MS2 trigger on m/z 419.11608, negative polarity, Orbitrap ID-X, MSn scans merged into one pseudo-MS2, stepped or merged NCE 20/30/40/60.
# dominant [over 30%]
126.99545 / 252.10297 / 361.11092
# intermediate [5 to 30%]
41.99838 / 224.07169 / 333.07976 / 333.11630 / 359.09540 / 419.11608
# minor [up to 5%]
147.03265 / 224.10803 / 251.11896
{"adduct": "[M-H]-", "candidate_formulas": "C18H22F2O9 (+0.4 ppm), C24H21ClN2O3 (-1.7 ppm), C21H22ClFN2O4 (-4.4 ppm); 114 CHNOPSFCl formulas within 5 ppm", "formula": "C24H21ClN2O3", "diagnostic_ions": "41.99838 = cyanate", "smiles": "O=C(COc1ccc(Cl)cc1)Nc1ccc2c(c1)N(C(=O)c1ccccc1)CCC2"}
